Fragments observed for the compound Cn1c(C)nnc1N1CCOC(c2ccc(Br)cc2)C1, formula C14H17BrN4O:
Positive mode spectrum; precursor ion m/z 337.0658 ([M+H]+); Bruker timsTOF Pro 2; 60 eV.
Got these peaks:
tall (above 30% of base peak):
115.0550 [C9H7+]	116.0625 [C9H8+]	168.9651 [C7H6Br+]
medium (5-30%):
82.0409 [C3H4N3+]	83.0611	96.0562 [C4H6N3+]	97.0510 [C3H5N4+]	104.0623 [C8H8+]	111.0673 [C4H7N4+]	112.0746	115.0423	123.0673 [C5H7N4+]	139.0983 [C6H11N4+]	142.0532	171.0793	264.0140	276.0129 [C12H11BrN3+]	291.0261 [C12H12BrN4+]	292.0313
short (below 5%):
213.1128 [C12H13N4+]
